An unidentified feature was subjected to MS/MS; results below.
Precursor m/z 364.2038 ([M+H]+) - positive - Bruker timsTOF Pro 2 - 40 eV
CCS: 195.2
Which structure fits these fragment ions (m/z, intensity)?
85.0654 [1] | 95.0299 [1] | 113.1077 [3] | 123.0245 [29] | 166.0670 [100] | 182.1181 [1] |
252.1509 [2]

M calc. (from [M+H]+): 364.2038 - 1.0073 = 363.1965 Da
Mass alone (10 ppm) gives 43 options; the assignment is C19H26FN3O3, error +1.9 ppm, RDBE 8.
Explaining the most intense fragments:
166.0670 C9H9FNO+, loss of C10H18N2O2
123.0245 C7H4FO+, loss of C12H23N3O2
Rough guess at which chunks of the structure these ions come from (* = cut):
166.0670 *CCNC(=O)c1ccccc1F
123.0245 *C(=O)c1ccccc1F
Everything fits 2-fluoro-N-{2-[4-(oxane-3-carbonyl)piperazin-1-yl]ethyl}benzamide, C19H26FN3O3, SMILES O=C(NCCN1CCN(C(=O)C2CCCOC2)CC1)c1ccccc1F.
